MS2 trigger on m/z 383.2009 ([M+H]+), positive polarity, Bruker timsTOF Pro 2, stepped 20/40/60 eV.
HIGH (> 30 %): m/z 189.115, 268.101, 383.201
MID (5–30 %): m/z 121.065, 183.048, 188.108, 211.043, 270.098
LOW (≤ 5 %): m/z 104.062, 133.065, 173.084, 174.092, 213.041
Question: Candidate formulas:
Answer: C19H30N2O4S (+2.6 ppm), C14H28ClF5N4 (+3.6 ppm), C22H26F4O (+4.3 ppm), C14H28F2N6O2S (-6.9 ppm); 67 CHNOPSFCl formulas within 10 ppm
Question: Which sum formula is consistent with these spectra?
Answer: C19H30N2O4S
Question: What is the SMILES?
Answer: Cc1cc(S(C)(=O)=O)cc(C(=O)N(C)CCN2CC(C)OC(C)C2)c1C
